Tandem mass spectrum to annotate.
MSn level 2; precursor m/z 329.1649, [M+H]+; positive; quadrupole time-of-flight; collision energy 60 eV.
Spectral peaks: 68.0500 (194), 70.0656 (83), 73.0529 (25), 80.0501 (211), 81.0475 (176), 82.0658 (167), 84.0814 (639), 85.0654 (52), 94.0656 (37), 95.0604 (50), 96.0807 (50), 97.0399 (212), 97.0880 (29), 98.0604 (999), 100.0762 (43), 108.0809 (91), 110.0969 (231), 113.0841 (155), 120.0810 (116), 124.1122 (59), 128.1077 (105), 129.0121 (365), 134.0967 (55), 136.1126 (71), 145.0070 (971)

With [M+H]+ as the ion type, we get M = 329.1649 - 1.0073 = 328.1576.
Formula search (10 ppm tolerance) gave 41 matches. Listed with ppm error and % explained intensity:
C14H21F5N2O +0.7 ppm, 86%
C14H24N4O3S +2.2 ppm, 99%
C12H26FN2O5P +3.9 ppm, 80%
C9H22F2N8OS -8.9 ppm, 77%
Best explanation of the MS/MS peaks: C14H24N4O3S (+2.2 ppm, RDBE 5).
Main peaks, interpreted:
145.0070 C4H5N2O2S+, loss of C10H20N2O
129.0121 C4H5N2OS+, loss of C10H20N2O2
120.0810 C8H10N+, loss of C6H15N3O3S
110.0969 C7H12N+, loss of C7H13N3O3S
98.0604 C5H8NO+, loss of C9H17N3O2S
84.0814 C5H10N+, loss of C9H15N3O3S
82.0658 C5H8N+, loss of C9H17N3O3S
80.0501 C5H6N+, loss of C9H19N3O3S
68.0500 C4H6N+, loss of C10H19N3O3S
Assign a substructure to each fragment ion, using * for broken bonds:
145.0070 *S(=O)(=O)c1cnn(C)c1
110.0969 *CC(*)CN1CCCC1
98.0604 *C1CC(OC)CN1*
84.0814 *CN1CCCC1
Pretty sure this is COC1CC(CN2CCCC2)N(S(=O)(=O)c2cnn(C)c2)C1 - formula checks out as C14H24N4O3S.
